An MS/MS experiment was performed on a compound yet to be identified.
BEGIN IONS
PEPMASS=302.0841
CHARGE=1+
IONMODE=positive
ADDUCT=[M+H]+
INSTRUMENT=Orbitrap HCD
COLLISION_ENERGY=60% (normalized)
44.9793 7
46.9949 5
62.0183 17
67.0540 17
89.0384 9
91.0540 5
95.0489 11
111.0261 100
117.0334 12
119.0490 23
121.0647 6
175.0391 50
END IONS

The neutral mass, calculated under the [M+H]+ assumption, is 302.0841 - 1.0073 = 301.0768 Da.
Of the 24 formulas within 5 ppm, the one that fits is C16H15NO3S (-1.5 ppm, RDBE 10).
How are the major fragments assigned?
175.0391 C10H7O3+, loss of C6H9NS
119.0490 C8H7O+, loss of C8H9NO2S
117.0334 C8H5O+, loss of C8H11NO2S
111.0261 C6H7S+, loss of C10H9NO3
89.0384 C7H5+, loss of C9H11NO3S
Portions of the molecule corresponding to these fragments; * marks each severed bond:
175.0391 *C(=O)c1cc2cccc(OC)c2o1
119.0490 *c1cc2cccc(*)c2o1
117.0334 *c1cc2cccc(*)c2o1
111.0261 *CCc1ccsc1
We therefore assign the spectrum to COc1cccc2cc(C(=O)NCCc3ccsc3)oc12, a compound of formula C16H15NO3S.
